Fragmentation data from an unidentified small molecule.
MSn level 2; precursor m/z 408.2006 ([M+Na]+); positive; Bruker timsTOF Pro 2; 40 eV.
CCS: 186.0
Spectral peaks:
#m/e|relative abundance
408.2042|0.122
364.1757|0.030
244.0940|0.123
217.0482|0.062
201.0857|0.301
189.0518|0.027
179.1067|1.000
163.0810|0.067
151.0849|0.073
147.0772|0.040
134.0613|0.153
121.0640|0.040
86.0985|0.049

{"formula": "C20H27N5O3", "smiles": "COc1ccc(C(C)NC(=O)N2CCN(c3ncccn3)CC2)c(C)c1OC"}
